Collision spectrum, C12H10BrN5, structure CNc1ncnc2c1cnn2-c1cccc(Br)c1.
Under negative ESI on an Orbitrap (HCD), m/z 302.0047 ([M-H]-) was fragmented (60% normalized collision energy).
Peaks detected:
64.0062, Intensität 10
65.0140, Intensität 11
78.9183, Intensität 100 "Br-"
79.0296, Intensität 6
180.0436, Intensität 6
194.9556, Intensität 2
218.9556, Intensität 7
258.9618, Intensität 3
